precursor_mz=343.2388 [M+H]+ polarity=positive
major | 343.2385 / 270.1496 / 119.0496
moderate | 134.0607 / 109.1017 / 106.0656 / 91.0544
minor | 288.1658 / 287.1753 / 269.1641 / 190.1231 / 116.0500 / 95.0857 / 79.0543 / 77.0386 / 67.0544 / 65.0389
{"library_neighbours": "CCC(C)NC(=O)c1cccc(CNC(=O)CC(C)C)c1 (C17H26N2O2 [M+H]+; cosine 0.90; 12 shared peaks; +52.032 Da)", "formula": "C21H30N2O2", "diagnostic_ions": "91.0544 = benzyl/tropylium, 77.0386 = phenyl", "smiles": "CCC(C)NC(=O)c1cccc(CNC(=O)CC2CC3CCC2C3)c1", "instrument": "Bruker timsTOF Pro 2", "collision_energy": "stepped 20/40/60 eV", "ccs": "189.5"}
